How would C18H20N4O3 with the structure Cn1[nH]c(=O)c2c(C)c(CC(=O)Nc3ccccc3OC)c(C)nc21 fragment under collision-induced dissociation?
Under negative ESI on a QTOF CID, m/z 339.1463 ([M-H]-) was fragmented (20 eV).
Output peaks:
175.0753 (0.13); 190.0984 (0.65); 216.0776 (0.23); 230.0951 (0.02); 339.1453 (1.00)
